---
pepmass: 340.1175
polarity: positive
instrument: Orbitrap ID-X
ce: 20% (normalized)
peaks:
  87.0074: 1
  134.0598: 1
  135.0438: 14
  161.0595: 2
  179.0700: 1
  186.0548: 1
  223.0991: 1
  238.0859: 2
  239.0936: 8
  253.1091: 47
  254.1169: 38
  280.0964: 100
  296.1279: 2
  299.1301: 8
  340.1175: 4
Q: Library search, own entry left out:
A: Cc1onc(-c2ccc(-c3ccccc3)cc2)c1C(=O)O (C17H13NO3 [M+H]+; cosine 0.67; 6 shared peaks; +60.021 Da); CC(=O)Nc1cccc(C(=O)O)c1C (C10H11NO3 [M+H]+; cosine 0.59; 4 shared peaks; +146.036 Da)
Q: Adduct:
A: [M+H]+
Q: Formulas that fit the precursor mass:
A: C19H17NO5 (-1.3 ppm), C11H22Cl2F3N3O (+3.0 ppm), C12H14FN7O4 (+3.2 ppm), C10H16F3N7OS (+3.9 ppm), C13H23Cl2N3O3 (-4.2 ppm); 34 CHNOPSFCl formulas within 5 ppm
Q: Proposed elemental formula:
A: C19H17NO5
Q: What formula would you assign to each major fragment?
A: 280.0964 C17H14NO3+; 254.1169 C16H16NO2+; 239.0936 C15H13NO2+
Q: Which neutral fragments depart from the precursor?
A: C2H4O2 (acetic acid) to 280.0964
Q: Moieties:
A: carboxylic acid, methoxy, benzene ring
Q: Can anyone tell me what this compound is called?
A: mofezolac
Q: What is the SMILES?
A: n1oc(CC(=O)O)c(-c2ccc(OC)cc2)c1-c1ccc(OC)cc1
